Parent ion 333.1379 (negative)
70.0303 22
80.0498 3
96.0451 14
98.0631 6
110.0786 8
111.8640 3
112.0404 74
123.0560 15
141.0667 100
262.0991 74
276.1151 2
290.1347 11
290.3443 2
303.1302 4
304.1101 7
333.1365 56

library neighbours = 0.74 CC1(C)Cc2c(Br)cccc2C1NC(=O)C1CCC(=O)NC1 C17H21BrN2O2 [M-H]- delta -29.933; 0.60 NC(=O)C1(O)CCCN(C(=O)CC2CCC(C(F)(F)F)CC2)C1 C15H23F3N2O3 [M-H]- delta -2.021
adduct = [M-H]-
candidate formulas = C15H26O6S (+0.5 ppm), C18H23ClN2O2 (+1.1 ppm), C14H21F3N4S (+3.8 ppm); 54 CHNOPSFCl formulas within 10 ppm
formula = C18H23ClN2O2
smiles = O=C1CCC(C(=O)NC2CCCC(c3cccc(Cl)c3)C2)CN1
instrument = Bruker timsTOF Pro 2
collision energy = 40 eV
ccs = 187.3
